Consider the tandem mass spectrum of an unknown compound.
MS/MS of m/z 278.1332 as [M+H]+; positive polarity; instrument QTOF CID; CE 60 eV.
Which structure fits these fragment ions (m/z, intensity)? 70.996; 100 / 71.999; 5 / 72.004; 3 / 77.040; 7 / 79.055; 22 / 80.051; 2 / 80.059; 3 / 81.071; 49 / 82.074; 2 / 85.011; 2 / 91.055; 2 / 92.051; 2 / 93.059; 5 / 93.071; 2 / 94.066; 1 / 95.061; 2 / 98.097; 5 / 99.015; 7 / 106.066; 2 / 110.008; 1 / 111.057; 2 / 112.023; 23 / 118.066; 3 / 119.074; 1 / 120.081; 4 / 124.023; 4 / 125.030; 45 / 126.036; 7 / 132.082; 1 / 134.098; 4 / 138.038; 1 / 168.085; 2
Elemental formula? C14H19N3OS
Which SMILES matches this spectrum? Cc1ccc(=O)n(Cc2csc(CCC(C)C)n2)n1
